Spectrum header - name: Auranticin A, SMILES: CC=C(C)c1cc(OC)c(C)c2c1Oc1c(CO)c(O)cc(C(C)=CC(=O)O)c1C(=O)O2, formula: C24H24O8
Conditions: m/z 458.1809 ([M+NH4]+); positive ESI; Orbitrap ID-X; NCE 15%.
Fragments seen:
# DOMINANT [above 30% of base peak]
423.1447 [C24H23O7+], 405.1343 [C24H21O6+]
# INTERMEDIATE [5-30%]
441.1557 [C24H25O8+], 361.1442 [C23H21O4+], 233.0454 [C12H9O5+]
# MINOR [below 5%]
377.1385 [C23H21O5+], 261.1127, 189.0552 [C11H9O3+]
